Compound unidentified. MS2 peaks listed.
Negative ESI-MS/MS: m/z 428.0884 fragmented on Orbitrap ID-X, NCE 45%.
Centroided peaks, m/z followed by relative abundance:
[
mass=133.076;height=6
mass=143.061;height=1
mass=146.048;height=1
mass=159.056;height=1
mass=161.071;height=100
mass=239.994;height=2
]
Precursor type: [M-H]-
Give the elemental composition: C18H18F3N3O4S
Translate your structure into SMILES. Cc1nn(CCNS(=O)(=O)c2ccc(OC(F)(F)F)cc2)c(C)c1-c1ccco1
